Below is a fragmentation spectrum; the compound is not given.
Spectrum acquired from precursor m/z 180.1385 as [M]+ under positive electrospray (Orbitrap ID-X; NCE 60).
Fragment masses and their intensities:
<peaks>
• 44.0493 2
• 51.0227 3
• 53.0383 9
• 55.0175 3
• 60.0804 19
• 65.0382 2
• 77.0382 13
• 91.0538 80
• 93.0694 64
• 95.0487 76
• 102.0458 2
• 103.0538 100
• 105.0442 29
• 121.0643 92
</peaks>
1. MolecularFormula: C11H18NO+
2. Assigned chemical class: Benzene and substituted derivatives
3. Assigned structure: C[N+](C)(C)CCc1ccc(O)cc1
4. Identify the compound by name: Candicine
5. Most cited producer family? Rutaceae
